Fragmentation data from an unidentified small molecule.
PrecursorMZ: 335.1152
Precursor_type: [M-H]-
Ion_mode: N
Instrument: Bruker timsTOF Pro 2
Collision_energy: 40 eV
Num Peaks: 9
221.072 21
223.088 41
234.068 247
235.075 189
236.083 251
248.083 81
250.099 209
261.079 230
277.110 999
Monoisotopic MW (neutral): 336.1222. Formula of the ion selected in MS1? C18H15N4O3-. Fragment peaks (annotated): 277.110 C16H13N4O-; 261.079 C15H9N4O-; 248.083 C15H10N3O-; 223.088 C14H11N2O-. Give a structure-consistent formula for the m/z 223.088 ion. C14H11N2O-. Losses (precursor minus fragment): C3H6O2 (C3H6O2 (methyl acetate or propionic acid)) to 261.079. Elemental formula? C18H16N4O3. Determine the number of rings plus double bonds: 13. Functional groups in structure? carboxylic acid; benzene ring; pyrazole; pyrimidine. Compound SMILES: Cn1cc(-c2ccnc(C=Cc3cccc(OCC(=O)O)c3)n2)cn1.
